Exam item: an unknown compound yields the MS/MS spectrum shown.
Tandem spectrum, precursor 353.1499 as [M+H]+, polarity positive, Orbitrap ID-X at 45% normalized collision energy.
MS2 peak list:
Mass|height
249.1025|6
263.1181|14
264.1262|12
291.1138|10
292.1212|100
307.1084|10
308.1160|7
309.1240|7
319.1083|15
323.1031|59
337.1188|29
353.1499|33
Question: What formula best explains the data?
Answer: C20H20N2O4
Question: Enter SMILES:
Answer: COc1cc(-c2cc(-c3cccc(O)c3)cnc2N)cc(OC)c1OC
